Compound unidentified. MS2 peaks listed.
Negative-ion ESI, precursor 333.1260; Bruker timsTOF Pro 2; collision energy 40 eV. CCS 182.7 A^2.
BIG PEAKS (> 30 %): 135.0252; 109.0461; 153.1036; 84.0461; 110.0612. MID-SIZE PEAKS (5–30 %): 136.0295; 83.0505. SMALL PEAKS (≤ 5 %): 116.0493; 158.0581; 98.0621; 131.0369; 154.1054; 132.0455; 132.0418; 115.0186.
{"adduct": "[M-H]-", "formula": "C17H19FN2O4", "groups": "carboxylic acid, amide, benzene ring, piperazine, aryl fluoride", "smiles": "O=C(Cc1ccccc1F)N1CCN(C(=O)C2(C(=O)O)CC2)CC1"}
